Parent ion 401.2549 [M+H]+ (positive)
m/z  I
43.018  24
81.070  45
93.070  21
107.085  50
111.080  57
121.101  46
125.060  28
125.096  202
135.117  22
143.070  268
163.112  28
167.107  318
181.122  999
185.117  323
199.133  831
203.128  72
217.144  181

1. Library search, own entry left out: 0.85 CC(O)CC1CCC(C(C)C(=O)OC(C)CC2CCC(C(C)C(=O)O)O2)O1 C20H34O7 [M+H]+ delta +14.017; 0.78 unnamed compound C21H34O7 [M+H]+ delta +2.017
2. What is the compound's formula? C21H36O7
3. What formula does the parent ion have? C21H37O7+
4. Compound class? Carboxylic acids and derivatives / Dicarboxylic acids and derivatives
5. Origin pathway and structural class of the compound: Polyketides; Polyethers
6. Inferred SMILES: CCC(O)CC1CCC(C(C)C(=O)OC(C)CC2CCC(C(C)C(=O)O)O2)O1
7. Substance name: Bonactin
8. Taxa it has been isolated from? Streptomyces griseus
9. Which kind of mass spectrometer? Orbitrap ID-X
10. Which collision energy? NCE 20
